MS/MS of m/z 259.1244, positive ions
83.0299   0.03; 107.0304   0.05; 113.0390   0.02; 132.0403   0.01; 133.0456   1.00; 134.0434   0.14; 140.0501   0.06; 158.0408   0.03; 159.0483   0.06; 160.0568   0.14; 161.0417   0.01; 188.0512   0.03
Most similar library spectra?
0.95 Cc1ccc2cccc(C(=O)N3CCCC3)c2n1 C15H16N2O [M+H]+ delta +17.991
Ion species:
[M+H]+
Composition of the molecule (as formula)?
C15H15FN2O
Structure, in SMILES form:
O=C(c1c[nH]cc1-c1ccc(F)cc1)N1CCCC1
Which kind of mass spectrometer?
Bruker timsTOF Pro 2
Which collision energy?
60 eV
Collision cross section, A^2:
156.7
